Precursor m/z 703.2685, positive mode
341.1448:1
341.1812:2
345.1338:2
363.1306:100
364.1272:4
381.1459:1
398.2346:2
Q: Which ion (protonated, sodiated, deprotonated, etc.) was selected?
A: [2M+Na]+
Q: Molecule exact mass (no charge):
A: 340.1399
Q: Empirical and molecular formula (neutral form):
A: C17H19F3N2O2
Q: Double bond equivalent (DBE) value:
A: 8
Q: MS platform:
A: Bruker timsTOF Pro 2
Q: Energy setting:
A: 20 eV
Q: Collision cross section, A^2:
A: 256.6
